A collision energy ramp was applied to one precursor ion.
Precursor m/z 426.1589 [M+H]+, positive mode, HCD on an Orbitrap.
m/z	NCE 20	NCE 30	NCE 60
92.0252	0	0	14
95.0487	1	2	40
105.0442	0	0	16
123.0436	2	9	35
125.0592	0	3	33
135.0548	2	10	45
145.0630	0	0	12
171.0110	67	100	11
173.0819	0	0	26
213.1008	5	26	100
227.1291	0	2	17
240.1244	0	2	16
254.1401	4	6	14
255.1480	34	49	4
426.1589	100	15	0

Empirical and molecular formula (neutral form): C21H23N5O3S
Structure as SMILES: COc1ccc(S(=O)(=O)N(C)c2nc3ccccc3n3c(CC(C)C)nnc23)cc1
